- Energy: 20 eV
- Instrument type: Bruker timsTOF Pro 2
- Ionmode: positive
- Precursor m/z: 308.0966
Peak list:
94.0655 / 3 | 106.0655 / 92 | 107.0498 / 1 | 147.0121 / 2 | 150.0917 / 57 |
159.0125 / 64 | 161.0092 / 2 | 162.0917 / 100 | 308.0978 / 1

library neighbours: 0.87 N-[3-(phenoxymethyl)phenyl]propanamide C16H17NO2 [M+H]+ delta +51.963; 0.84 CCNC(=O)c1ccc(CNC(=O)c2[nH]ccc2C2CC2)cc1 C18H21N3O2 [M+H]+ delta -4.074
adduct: [M+H]+
candidate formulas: C15H15ClFN3O (+1.8 ppm), C9H19F2NO6S (-2.6 ppm), C8H12ClF2N9 (+6.8 ppm), C10H18ClN5O2S (+7.7 ppm); 48 CHNOPSFCl formulas within 10 ppm
formula: C15H15ClFN3O
fragments: 162.0917 C10H12NO+, 159.0125 C6H5ClFN2+, 150.0917 C9H12NO+, 106.0655 C7H8N+
smiles: CCNC(=O)c1ccc(CNc2ncc(Cl)cc2F)cc1
